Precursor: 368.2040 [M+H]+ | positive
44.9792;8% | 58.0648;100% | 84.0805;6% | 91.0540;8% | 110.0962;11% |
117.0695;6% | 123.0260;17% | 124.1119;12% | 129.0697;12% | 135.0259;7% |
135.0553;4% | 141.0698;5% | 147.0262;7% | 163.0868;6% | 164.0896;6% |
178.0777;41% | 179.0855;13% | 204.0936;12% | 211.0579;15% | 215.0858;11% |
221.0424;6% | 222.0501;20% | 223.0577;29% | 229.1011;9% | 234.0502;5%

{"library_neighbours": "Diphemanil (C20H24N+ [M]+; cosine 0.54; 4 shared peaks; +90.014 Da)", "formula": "C23H29NOS", "diagnostic_ions": "58.0648 = dimethyliminium", "smiles": "c1ccc2c(c1)CSc1ccccc1C2(O)C1CCCCC1CN(C)C", "instrument": "Orbitrap ID-X", "collision_energy": "NCE 60"}
